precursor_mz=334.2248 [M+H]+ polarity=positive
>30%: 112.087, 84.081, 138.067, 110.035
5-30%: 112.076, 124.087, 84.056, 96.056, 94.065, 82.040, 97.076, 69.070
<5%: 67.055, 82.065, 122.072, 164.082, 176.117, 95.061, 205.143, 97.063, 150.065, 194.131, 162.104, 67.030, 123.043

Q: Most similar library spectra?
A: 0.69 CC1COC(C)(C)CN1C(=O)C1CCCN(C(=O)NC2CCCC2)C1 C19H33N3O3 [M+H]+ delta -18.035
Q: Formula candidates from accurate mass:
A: C15H32N3O3P (-1.8 ppm), C17H27N5O2 (+3.1 ppm), C17H35NOS2 (+4.6 ppm), C22H27N3 (-8.9 ppm); 12 CHNOPSFCl formulas within 10 ppm
Q: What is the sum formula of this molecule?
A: C17H27N5O2
Q: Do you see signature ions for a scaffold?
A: 84.081 = tetrahydropyridinium (piperidine type)
Q: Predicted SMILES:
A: CCc1cc(NC(=O)C2CCCN(C(=O)NC3CCCC3)C2)[nH]n1
Q: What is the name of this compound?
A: N1-cyclopentyl-N3-(3-ethyl-1H-pyrazol-5-yl)piperidine-1,3-dicarboxamide
Q: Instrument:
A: Bruker timsTOF Pro 2
Q: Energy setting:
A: 60 eV
Q: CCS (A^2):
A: 185.0
